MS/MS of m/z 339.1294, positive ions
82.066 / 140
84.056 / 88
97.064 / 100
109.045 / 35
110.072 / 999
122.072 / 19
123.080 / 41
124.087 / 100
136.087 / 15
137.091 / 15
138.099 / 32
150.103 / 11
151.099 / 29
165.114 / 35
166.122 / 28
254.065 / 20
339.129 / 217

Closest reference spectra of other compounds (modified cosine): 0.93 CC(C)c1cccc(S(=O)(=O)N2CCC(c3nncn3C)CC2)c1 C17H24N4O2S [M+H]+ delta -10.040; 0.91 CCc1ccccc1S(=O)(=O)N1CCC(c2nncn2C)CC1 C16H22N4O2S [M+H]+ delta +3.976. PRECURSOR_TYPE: [M+H]+. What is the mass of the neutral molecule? 338.1213. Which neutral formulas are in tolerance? C15H19FN4O2S (+2.5 ppm), C12H23ClF4N2S (+4.3 ppm), C15H14N8O2 (-5.5 ppm), C8H22ClF2N6O2P (+6.7 ppm), C16H20FN2O3P (+7.6 ppm); 72 CHNOPSFCl formulas within 10 ppm. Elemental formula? C15H19FN4O2S. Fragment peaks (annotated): 124.087 C6H10N3+; 110.072 C5H8N3+; 109.045 C7H6F+; 84.056 C3H6N3+; 82.066 C5H8N+. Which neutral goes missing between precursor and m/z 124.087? C9H10FNO2S. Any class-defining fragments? 109.045 = fluorobenzyl. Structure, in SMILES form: Cc1cc(F)cc(S(=O)(=O)N2CCC(c3nncn3C)CC2)c1. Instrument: Bruker timsTOF Pro 2. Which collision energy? 40 eV. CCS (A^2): 177.6.
